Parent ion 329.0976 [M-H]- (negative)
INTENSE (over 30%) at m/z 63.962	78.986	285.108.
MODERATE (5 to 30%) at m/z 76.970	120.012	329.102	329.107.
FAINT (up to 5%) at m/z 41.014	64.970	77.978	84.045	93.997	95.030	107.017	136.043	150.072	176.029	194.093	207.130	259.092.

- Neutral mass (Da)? 330.1050
- Molecular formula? C14H19FN2O4S
- Structure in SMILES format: CS(=O)(=O)N1CCCN(C(C(=O)O)c2ccc(F)cc2)CC1
- Which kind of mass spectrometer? Orbitrap ID-X, MSn scans merged into one pseudo-MS2
- CE: NCE 15/20/40/60 merged
